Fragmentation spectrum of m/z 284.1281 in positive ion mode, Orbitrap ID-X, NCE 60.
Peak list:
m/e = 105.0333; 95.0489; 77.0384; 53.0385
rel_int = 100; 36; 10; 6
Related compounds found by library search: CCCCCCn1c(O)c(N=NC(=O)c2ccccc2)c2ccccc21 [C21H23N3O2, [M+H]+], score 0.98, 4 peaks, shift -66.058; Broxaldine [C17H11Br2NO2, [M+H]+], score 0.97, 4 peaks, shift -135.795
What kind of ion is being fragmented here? [M+H]+
What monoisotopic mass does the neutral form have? 283.1208
Assigned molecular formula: C17H17NO3
Can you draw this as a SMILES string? COC(=O)C(Cc1ccccc1)NC(=O)c1ccccc1
Proposed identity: N-Benzoyl-L-Phenylalanine Methyl Ester
